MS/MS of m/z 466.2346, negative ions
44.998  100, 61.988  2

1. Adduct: [M+HCOO]-
2. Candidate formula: C25H31N3O3
3. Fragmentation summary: 44.998 CHO2-
4. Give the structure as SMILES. CC(C)(C)OC(=O)N1CCC(C(CO)n2c(-c3ccccc3)nc3ccccc32)CC1
5. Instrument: Orbitrap ID-X
6. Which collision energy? NCE 60
